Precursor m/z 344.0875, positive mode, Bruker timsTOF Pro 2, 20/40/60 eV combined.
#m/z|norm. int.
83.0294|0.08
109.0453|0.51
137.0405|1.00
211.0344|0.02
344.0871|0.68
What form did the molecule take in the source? [M+H]+. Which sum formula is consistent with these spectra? C17H14FN3O2S. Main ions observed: 137.0405 C8H6FO+, 109.0453 C7H6F+. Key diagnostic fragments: 109.0453 = fluorobenzyl. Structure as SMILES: COc1cccc(-c2nsc(NC(=O)c3ccc(F)cc3C)n2)c1.
